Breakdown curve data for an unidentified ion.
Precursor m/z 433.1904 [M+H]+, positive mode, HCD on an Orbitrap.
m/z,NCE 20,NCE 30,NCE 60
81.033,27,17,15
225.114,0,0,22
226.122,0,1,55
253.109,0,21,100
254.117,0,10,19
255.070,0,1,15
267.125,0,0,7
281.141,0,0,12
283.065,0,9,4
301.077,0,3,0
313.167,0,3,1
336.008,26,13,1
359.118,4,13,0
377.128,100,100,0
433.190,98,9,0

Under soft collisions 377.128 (C17H21N4O4S+) leads; under hard collisions 253.109 (C14H13N4O+) leads.
Question: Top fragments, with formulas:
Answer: 377.128 C17H21N4O4S+; 359.118 C17H19N4O3S+; 281.141 C16H17N4O+; 255.070 C13H11N4S+; 253.109 C14H13N4O+; 225.114 C13H13N4+
Question: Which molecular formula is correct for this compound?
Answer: C21H28N4O4S
Question: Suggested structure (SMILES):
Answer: Cc1[nH]nc(Nc2ccnc3cc(OCCOC)c(S(=O)(=O)C(C)(C)C)cc23)c1C
Question: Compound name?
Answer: RIP2 kinase inhibitor 2
